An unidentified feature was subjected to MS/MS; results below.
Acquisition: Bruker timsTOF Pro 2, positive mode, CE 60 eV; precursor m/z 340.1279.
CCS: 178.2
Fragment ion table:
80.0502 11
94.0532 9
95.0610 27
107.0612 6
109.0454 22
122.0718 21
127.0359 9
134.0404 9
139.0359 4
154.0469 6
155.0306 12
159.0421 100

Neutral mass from [M+H]+: 340.1279 - 1.0073 = 339.1206 Da.
62 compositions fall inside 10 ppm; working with C16H16F3N3O2 (+3.4 ppm; RDBE 9).
The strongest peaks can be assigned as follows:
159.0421 C8H6F3+, loss of C8H11N3O2
155.0306 C8H5F2O+, loss of C8H12FN3O
139.0359 C8H5F2+, loss of C8H12FN3O2
127.0359 C7H5F2+, loss of C9H12FN3O2
122.0718 C6H8N3+, loss of C10H9F3O2
109.0454 C7H6F+, loss of C9H11F2N3O2
Proposed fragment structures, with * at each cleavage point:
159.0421 *C(*)c1ccccc1C(F)(F)F
122.0718 *N1CCc2nc[nH]c2C1
Output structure COC(C(=O)N1CCc2nc[nH]c2C1)c1ccccc1C(F)(F)F, formula C16H16F3N3O2.
